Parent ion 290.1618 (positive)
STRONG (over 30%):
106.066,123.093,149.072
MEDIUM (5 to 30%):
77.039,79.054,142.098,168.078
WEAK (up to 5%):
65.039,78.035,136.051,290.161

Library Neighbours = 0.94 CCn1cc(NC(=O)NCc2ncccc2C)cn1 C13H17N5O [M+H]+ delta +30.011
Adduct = [M+H]+
Formula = C14H19N5O2
Fragments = 149.072 C8H9N2O+; 142.098 C6H12N3O+; 123.093 C7H11N2+; 106.066 C7H8N+; 77.039 C6H5+
Smiles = COCCn1cc(NC(=O)NCc2ncccc2C)cn1
Instrument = Bruker timsTOF Pro 2
Collision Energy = 20/40/60 eV combined
Ccs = 171.8
